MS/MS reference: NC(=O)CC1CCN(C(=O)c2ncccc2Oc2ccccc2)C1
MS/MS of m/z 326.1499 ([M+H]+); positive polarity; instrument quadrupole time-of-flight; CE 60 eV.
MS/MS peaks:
[115.055,100] [142.066,52] [198.054,50] [170.061,37] [163.049,21] [141.058,14] [199.062,7] [116.048,4] [79.053,3] [171.044,3] [141.053,2] [140.051,2] [168.044,2]
Ion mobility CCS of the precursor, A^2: 174.8
